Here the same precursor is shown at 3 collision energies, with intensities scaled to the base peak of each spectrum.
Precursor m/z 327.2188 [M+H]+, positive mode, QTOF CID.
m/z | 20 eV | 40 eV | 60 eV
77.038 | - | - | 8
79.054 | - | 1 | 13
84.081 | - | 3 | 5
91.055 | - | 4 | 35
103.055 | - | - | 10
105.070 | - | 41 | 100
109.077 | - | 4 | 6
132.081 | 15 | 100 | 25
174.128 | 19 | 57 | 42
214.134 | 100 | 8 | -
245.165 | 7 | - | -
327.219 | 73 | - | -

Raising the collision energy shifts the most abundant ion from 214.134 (C13H16N3+) to 105.070 (C8H9+).
Fragments: 214.134 C13H16N3+; 174.128 C12H16N+; 132.081 C9H10N+; 105.070 C8H9+; 91.055 C7H7+; 79.054 C6H7+
Formula: C19H26N4O
Name: 2-{[2-(4-methyl-1H-pyrazol-1-yl)ethyl]amino}-2-phenyl-1-(piperidin-1-yl)ethan-1-one
Smiles: c1ccccc1C(NCCn1cc(C)cn1)C(=O)N1CCCCC1
